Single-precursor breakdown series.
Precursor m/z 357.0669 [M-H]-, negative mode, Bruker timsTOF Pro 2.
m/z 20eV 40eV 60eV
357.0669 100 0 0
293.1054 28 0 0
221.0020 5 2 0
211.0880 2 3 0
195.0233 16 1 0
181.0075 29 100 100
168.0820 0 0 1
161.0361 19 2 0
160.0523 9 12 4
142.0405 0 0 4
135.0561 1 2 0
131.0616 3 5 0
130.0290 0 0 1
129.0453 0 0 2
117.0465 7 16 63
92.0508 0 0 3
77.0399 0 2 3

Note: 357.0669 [C16H13N4O4S-] is the top peak at low CE, replaced by 181.0075 [C7H5N2O2S-] once the energy is high.
FRAGMENTS	293.1054 C16H13N4O2-; 195.0233 C8H7N2O2S-; 181.0075 C7H5N2O2S-; 161.0361 C8H5N2O2-; 160.0523 C8H6N3O-; 117.0465 C7H5N2-
FORMULA	C16H14N4O4S
SMILES	NC(=O)c1ccc(NC(=O)CN2C=Nc3ccccc3S2(=O)=O)cc1
